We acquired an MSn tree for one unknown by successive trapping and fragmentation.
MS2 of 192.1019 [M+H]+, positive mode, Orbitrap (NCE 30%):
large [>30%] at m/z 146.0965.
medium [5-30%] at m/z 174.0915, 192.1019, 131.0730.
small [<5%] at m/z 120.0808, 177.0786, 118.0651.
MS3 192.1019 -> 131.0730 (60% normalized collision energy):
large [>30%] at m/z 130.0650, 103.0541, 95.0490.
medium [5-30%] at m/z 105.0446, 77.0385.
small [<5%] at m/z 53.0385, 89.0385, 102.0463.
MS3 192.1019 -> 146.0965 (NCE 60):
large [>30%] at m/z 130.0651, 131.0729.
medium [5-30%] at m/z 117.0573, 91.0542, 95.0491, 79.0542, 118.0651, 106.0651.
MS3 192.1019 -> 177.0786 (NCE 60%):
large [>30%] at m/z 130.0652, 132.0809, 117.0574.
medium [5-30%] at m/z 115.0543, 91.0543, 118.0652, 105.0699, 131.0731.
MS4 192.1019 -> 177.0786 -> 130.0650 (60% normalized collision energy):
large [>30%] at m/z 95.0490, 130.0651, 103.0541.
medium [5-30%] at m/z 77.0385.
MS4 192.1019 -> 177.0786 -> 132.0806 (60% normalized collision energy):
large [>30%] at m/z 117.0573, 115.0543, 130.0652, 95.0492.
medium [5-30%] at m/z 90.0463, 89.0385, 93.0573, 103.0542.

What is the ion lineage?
C11H14NO2+ -(C2H5O2)-> C9H9N+
C11H14NO2+ -(CH2O2)-> C10H12N+
C11H14NO2+ -(CH3)-> C10H11NO2+ -(CH3O2)-> C9H8N+
C11H14NO2+ -(CH3)-> C10H11NO2+ -(CHO2)-> C9H10N+
Question: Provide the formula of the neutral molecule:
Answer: C11H13NO2
Question: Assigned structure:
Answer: c12ccccc1N(C)CC(C(=O)O)C2
